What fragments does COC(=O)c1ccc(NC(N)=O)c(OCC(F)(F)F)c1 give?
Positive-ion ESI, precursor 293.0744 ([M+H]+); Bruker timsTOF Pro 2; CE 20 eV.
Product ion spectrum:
250.0693 ... 100 C10H11F3NO3+
293.0749 ... 7 C11H12F3N2O4+
218.0427 ... 6 C9H7F3NO2+
167.0583 ... 4
166.0505 ... 2
Ion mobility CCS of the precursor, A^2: 162.7
